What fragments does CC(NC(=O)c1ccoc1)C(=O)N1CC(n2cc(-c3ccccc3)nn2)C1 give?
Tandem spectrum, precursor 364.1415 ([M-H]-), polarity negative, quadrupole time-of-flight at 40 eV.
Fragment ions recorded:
116.051:62 117.047:47 144.057:100[C8H6N3-] 156.069:3
Collision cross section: 186.9
